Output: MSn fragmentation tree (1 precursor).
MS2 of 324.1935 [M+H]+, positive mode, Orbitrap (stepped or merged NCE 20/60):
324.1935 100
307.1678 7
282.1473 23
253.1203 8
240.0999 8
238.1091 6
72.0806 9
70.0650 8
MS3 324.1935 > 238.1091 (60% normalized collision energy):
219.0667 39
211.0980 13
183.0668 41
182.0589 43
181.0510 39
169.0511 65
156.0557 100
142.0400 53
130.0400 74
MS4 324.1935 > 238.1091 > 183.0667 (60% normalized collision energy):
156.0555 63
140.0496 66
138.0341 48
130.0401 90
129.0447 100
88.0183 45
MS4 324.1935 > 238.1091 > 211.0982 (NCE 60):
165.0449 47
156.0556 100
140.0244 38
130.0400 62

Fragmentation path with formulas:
C17H22N7+ -(C4H10N2)-> C13H12N5+ -(C3H5N)-> C10H7N4+
C17H22N7+ -(C4H10N2)-> C13H12N5+ -(CHN)-> C12H11N4+
FORMULA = C17H21N7
CLASS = Organoheterocyclic compounds > Diazanaphthalenes > Naphthyridines
SMILES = N#Cc1c(N2CCCC2)nc(N)c2c(N)nc(N3CCCC3)cc12
